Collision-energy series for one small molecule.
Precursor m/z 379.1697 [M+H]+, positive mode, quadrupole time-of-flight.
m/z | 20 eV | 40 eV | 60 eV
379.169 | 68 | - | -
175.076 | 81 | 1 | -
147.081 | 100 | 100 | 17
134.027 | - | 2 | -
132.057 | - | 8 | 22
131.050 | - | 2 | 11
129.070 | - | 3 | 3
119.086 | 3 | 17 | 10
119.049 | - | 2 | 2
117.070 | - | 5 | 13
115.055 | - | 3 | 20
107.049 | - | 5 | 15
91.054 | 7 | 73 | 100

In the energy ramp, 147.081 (C10H11O+) starts as the base peak and 91.054 (C7H7+) ends as it.
Fragments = 175.076 C11H11O2+, 147.081 C10H11O+, 132.057 C9H8O+, 131.050 C9H7O+, 119.086 C9H11+, 117.070 C9H9+, 115.055 C9H7+, 107.049 C7H7O+
Formula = C19H26N2O4S
Smiles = COc1ccccc1C1(C(=O)NC2CCN(S(=O)(=O)C3CC3)CC2)CC1
Name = N-[1-(cyclopropanesulfonyl)piperidin-4-yl]-1-(2-methoxyphenyl)cyclopropane-1-carboxamide
